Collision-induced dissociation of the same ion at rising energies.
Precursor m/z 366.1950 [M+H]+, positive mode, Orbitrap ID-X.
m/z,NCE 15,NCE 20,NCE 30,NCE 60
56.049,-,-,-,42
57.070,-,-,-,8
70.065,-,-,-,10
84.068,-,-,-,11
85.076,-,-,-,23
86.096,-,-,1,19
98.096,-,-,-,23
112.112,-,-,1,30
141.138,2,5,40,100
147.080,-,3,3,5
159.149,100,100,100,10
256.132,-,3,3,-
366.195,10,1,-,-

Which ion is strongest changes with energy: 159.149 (C8H19N2O+) at the low end, 141.138 (C8H17N2+) at the high end.
Can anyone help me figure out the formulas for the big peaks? 159.149 C8H19N2O+, 141.138 C8H17N2+, 112.112 C7H14N+, 98.096 C6H12N+, 86.096 C5H12N+, 85.076 C4H9N2+, 84.068 C4H8N2+, 56.049 C3H6N+. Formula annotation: C19H28ClN3O2. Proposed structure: O=C(NC1CC(c2ccc(Cl)cc2)C1)N1CCN(CC(C)(C)O)CC1.
